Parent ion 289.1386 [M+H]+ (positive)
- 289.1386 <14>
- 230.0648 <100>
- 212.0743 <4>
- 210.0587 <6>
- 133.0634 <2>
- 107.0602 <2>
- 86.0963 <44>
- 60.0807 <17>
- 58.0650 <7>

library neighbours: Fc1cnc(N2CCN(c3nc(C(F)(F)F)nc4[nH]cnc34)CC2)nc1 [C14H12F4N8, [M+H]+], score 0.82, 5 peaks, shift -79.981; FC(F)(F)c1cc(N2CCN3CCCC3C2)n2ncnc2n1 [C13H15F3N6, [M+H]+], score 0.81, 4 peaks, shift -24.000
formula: C11H15F3N6
smiles: CCN(C)CCNc1ccc2nnc(C(F)(F)F)n2n1
instrument: Orbitrap ID-X
collision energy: NCE 30
